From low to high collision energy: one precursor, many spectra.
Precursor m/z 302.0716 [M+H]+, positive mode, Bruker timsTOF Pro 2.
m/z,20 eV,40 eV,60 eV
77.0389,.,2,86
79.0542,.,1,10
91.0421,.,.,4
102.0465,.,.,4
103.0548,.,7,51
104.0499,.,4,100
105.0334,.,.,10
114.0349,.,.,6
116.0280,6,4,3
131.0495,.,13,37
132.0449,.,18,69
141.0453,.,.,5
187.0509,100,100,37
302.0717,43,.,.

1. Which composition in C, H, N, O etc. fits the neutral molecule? C13H11N5O2S
2. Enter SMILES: c1(C(=O)Nc2nnc(C)s2)cc(-c2ccccc2O)n[nH]1
